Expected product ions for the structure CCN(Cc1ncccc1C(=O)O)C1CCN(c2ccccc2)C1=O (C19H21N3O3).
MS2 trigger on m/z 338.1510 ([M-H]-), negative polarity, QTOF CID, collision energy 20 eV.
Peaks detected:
<pre>
92.051	62
136.040	9
160.077	6
177.067	10
201.103	11
264.115	5
265.122	31
338.151	100
</pre>
CCS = 182.7
